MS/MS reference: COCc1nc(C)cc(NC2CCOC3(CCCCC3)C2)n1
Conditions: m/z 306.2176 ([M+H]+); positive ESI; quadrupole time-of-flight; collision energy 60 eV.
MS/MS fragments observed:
x: 79.0542 | h: 36.7
x: 81.0451 | h: 43.8
x: 81.0701 | h: 78.9
x: 105.0451 | h: 38.1
x: 107.0608 | h: 92.4
x: 122.0717 | h: 100.0
x: 148.0875 | h: 44.9
x: 180.1136 | h: 54.5
Collision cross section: 182.9
